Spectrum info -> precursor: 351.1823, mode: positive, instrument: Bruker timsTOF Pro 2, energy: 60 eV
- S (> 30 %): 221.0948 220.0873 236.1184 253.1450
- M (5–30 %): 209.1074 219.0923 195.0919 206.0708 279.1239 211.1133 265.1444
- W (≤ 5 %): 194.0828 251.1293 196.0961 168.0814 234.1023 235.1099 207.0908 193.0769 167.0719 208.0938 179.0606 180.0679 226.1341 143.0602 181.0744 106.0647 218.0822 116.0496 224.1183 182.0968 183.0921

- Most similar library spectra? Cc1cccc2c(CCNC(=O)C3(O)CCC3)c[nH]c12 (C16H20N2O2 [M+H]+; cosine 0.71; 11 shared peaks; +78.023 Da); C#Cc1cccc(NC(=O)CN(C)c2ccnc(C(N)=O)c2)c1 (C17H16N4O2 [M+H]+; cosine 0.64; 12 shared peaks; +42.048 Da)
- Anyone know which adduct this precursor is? [M+H]+
- Which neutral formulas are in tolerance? C9H25ClF2N8O2 (-1.9 ppm), C20H22N4O2 (+2.1 ppm), C19H27ClN2O2 (-3.1 ppm), C12H26F4N4OS (-3.8 ppm); 47 CHNOPSFCl formulas within 10 ppm
- What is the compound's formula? C20H22N4O2
- What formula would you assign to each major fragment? 253.1450 C15H17N4+, 236.1184 C15H14N3+, 220.0873 C14H10N3+
- Inferred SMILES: Cc1cccc(-n2c(C)c(C)c3c(NC(=O)C4CCOC4)ncnc32)c1
